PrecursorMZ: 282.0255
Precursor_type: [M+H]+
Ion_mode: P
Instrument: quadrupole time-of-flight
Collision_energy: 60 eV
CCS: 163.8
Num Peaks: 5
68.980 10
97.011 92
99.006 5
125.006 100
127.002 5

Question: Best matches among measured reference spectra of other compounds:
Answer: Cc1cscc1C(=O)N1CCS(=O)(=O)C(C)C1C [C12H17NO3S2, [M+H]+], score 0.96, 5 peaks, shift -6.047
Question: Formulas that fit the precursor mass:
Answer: C10H5F2N5OS (-0.2 ppm), C10H11ClF2NO2P (-0.6 ppm), C12H11NO3S2 (+0.7 ppm), C6H13F2NO5S2 (-7.5 ppm); 43 CHNOPSFCl formulas within 10 ppm
Question: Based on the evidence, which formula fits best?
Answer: C12H11NO3S2
Question: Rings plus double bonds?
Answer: 8
Question: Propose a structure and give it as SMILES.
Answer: COC(=O)c1csc(NC(=O)c2cscc2C)c1
